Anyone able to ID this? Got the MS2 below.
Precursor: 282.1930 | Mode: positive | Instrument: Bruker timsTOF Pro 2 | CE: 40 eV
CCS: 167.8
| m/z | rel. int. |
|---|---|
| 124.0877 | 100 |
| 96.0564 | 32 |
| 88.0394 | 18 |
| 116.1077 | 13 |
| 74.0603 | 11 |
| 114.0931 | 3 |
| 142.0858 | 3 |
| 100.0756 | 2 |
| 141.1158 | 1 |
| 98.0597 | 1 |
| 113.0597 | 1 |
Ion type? [M+H]+. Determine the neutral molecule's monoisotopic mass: 281.1852. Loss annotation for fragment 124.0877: C7H14N2O2. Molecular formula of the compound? C13H23N5O2. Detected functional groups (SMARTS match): alcohol, urea. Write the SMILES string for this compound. O=C(NCc1nn(CC)nc1C)N(CCO)C1CCC1.
